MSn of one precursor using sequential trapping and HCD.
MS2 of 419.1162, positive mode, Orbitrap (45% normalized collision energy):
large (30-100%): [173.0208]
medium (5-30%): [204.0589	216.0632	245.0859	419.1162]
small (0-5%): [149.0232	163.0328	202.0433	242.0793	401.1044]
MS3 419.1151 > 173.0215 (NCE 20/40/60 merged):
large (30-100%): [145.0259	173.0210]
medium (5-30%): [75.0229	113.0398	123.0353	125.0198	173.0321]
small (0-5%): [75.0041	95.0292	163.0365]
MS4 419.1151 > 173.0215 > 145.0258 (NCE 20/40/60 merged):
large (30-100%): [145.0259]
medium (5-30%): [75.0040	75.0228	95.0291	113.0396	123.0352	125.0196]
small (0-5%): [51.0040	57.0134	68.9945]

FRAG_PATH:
C20H18F3N4OS+ -(C12H14N4S)-> C8H4F3O+ -(CO)-> C7H4F3+
What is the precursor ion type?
[M+H]+
Proposed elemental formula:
C20H17F3N4OS
Top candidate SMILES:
C1CN(C(=O)c2ccc(C(F)(F)F)cc2)CCN1c1ccc(-c2cccs2)nn1
